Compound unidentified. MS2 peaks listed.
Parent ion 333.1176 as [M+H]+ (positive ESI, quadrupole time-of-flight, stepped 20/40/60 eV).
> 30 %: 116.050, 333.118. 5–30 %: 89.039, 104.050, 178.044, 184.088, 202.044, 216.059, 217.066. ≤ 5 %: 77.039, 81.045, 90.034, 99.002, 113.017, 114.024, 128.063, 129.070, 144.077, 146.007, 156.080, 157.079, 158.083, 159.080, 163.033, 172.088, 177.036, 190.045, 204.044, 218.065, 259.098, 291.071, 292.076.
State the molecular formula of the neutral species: C19H16N4S
Compound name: 4-({[5-phenyl-4-(prop-2-en-1-yl)-4H-1,2,4-triazol-3-yl]sulfanyl}methyl)benzonitrile
Elucidated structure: C=CCn1c(SCc2ccc(C#N)cc2)nnc1-c1ccccc1
